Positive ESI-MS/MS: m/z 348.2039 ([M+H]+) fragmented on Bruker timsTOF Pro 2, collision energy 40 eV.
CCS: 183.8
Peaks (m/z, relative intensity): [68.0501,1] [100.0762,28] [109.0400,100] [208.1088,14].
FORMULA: C17H25N5O3
SMILES: C1C(OC)CN(C(=O)c2cc(C)n(C(C)(C)C)n2)C1c1nc(C)no1
